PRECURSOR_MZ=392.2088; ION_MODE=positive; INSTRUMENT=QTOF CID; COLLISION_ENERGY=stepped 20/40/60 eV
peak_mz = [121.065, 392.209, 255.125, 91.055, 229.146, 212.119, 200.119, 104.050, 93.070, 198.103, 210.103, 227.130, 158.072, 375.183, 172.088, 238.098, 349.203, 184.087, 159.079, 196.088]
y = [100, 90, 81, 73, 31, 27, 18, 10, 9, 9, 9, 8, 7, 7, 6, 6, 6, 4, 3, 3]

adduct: [M+H]+
precursor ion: C22H26N5O2+
fragments: 255.125 C14H15N4O+, 229.146 C13H17N4+, 212.119 C13H14N3+, 121.065 C8H9O+, 91.055 C7H7+
formula: C22H25N5O2
rdbe: 13
smiles: COc1ccccc1CNC(=O)N1CCCC(c2n[nH]c(-c3ccccc3)n2)C1
